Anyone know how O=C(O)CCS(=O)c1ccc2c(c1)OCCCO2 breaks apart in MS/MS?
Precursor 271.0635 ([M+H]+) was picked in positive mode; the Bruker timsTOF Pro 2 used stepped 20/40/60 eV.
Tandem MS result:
strong (>30%): 181.032 [C9H9O2S+]
medium (5-30%): 121.029 [C7H5O2+] 150.068 [C9H10O2+] 153.001 [C7H5O2S+] 199.043 [C9H11O3S+] 253.054 [C12H13O4S+] 271.063 [C12H15O5S+]
weak (<5%): 97.011 [C5H5S+]
Ion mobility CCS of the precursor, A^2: 156.8
